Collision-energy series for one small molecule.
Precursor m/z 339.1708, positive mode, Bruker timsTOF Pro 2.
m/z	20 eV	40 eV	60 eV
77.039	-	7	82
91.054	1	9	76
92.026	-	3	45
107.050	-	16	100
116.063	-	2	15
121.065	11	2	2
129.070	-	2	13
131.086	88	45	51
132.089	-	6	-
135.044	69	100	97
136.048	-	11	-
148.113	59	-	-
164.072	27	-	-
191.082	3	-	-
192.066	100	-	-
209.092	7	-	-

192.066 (C10H10NO3+) is most intense at low collision energy but is overtaken by 107.050 (C7H7O+) at high collision energy.
Which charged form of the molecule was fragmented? [M+H]+. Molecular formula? C20H22N2O3. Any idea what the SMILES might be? COc1cccc(C(=O)NCC(=O)NC2(C)Cc3ccccc3C2)c1.
